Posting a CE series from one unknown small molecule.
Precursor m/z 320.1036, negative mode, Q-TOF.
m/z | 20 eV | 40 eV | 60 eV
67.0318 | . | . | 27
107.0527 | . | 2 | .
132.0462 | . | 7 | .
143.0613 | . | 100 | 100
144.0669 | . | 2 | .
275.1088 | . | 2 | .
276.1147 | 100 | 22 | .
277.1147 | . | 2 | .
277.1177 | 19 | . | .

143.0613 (C9H7N2-) becomes the base peak at high energy, while 276.1147 (C17H14N3O-) holds that role at low energy.
{"adduct": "[M-H]-", "fragments": "276.1147 C17H14N3O-, 143.0613 C9H7N2-, 67.0318 C3H3N2-", "formula": "C18H15N3O3", "name": "2-{3-[4-(1H-imidazol-1-yl)benzamido]phenyl}acetic acid", "smiles": "O=C(O)Cc1cccc(NC(=O)c2ccc(-n3ccnc3)cc2)c1"}
